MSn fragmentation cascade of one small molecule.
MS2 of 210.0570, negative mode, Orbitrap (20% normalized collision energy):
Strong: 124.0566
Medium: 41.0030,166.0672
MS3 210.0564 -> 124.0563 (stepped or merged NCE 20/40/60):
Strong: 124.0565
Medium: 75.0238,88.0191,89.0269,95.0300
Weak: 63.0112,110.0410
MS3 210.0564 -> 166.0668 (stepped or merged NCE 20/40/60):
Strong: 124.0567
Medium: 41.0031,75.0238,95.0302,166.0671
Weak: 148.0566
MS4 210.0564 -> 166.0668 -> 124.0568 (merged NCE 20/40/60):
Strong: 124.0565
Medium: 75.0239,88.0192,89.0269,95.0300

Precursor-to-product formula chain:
C10H9FNO3- -(C3H2O3)-> C7H7FN-
C10H9FNO3- -(CO2)-> C9H9FNO- -(C2H2O)-> C7H7FN-
Precursor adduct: [M-H]-
Candidate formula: C10H10FNO3
Proposed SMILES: CC(=O)N(C)c1c(F)cccc1C(=O)O
